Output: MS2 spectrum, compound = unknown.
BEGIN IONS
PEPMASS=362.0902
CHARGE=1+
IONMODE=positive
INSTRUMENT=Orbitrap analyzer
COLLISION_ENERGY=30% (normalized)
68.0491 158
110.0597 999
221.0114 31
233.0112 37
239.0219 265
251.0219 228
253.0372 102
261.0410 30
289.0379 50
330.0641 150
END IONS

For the [M+H]+ case the neutral comes to 362.0902 - 1.0073 = 361.0829 Da.
formula_candidates=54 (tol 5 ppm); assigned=C17H16ClN3O4; error=0.0 ppm; rdbe=11
My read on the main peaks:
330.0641 C16H13ClN3O3+, loss of methanol (CH4O)
253.0372 C11H10ClN2O3+, loss of C6H7NO
251.0219 C11H8ClN2O3+, loss of C6H9NO
239.0219 C10H8ClN2O3+, loss of C7H9NO
233.0112 C11H6ClN2O2+, loss of C6H11NO2
110.0597 C6H8NO+, loss of C11H9ClN2O3
68.0491 C4H6N+, loss of C13H11ClN2O4
Cleaved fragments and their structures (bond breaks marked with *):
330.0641 *C(=O)c1c(NCc2c(C)noc2C)c2cccc(Cl)c2[nH]c1=O
253.0372 *Nc1c(C(=O)OC)c(=O)[nH]c2c(Cl)cccc12
251.0219 *Nc1c(C(=O)OC)c(=O)[nH]c2c(Cl)cccc12
239.0219 *Nc1c(C(=O)O*)c(=O)[nH]c2c(Cl)cccc12
So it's c1ccc(Cl)c2[nH]c(=O)c(C(=O)OC)c(NCc3c(C)noc3C)c12, which fits C17H16ClN3O4.
